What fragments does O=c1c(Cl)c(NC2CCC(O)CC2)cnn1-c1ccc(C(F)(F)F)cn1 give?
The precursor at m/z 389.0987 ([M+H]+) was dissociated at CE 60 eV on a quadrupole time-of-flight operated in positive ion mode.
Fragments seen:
146.0212 (100), 128.9853 (58), 163.0478 (41), 291.0255 (35), 100.9906 (31), 173.0331 (19), 189.0276 (16), 126.0153 (16), 255.0488 (15), 81.0703 (14), 188.0440 (13), 228.0380 (11), 79.0547 (11), 164.0325 (6), 162.0404 (5), 135.0293 (5)
